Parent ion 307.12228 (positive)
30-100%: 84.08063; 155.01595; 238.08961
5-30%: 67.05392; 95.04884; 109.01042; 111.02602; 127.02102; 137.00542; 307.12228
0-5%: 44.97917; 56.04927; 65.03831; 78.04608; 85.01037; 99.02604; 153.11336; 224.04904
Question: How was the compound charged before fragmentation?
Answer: [M+H]+
Question: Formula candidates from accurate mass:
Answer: C14H18N4O2S (-0.1 ppm), C13H20ClFN2O3 (+1.2 ppm), C7H21ClFN6O2P (+4.5 ppm); 22 CHNOPSFCl formulas within 5 ppm
Question: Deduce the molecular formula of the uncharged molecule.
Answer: C14H18N4O2S
Question: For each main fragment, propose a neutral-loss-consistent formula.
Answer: 238.08961 C12H16NO2S+; 155.01595 C7H7O2S+; 84.08063 C5H10N+
Question: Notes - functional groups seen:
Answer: carboxylic acid, tertiary amine, piperidine, thiophene
Question: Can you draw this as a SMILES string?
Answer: Cc1sc(C(=O)O)cc1CN1CCCC(n2cncn2)C1
Question: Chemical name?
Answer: 5-methyl-4-{[3-(1H-1,2,4-triazol-1-yl)piperidin-1-yl]methyl}thiophene-2-carboxylic acid
Question: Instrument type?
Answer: Orbitrap ID-X
Question: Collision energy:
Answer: NCE 20/30/60 merged
